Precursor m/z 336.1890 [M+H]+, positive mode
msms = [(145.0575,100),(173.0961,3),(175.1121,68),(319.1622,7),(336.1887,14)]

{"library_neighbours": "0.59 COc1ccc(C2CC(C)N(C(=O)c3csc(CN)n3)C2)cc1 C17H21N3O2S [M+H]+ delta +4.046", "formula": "C18H23F2N3O", "fragments": "319.1622 C18H21F2N2O+; 175.1121 C12H15O+; 173.0961 C12H13O+; 145.0575 C6H7F2N2+", "neutral_losses": "H3N (ammonia) to 319.1622", "smiles": "COc1ccc2c(c1)CCCC2CNCc1cnn(CC(F)F)c1", "name": "{[1-(2,2-difluoroethyl)-1H-pyrazol-4-yl]methyl}[(6-methoxy-1,2,3,4-tetrahydronaphthalen-1-yl)methyl]amine", "instrument": "Bruker timsTOF Pro 2", "collision_energy": "20 eV", "ccs": "179.5"}
